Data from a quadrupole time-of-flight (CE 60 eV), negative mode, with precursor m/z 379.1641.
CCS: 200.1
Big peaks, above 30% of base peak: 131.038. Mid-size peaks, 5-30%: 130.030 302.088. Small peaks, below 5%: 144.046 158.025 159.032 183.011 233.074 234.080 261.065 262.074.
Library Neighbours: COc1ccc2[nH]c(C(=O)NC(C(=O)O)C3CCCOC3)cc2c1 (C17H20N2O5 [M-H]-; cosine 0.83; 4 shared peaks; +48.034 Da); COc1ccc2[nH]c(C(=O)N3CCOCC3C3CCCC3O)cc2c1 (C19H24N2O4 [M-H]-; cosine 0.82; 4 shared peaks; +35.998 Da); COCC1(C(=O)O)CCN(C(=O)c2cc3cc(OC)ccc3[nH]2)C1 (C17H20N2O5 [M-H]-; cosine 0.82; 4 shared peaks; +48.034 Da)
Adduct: [M-H]-
Formula: C20H23F3N2O2
Smiles: CCOc1ccc2cc(C(=O)N3CCC(C(F)(F)F)C4(CCC4)C3)[nH]c2c1
